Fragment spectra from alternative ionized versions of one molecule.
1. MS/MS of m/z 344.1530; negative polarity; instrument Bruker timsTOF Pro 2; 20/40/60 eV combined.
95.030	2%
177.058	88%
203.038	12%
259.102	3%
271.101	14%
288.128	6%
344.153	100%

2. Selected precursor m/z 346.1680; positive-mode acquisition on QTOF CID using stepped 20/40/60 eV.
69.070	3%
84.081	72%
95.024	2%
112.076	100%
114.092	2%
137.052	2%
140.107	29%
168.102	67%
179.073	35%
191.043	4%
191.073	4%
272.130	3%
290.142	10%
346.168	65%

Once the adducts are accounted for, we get 345.1603 from 344.1530 as [M-H]-, 345.1607 from 346.1680 as [M+H]+.
formula: C17H20FN5O2
fragments: from the [M-H]- precursor, 288.128 C14H15FN5O-; 271.101 C14H12FN4O-; 203.038 C9H4FN4O-; 177.058 C8H6FN4-
smiles: C1C(C(=O)Nc2nc(-c3ccccc3F)n[nH]2)CCCN1C(=O)CC
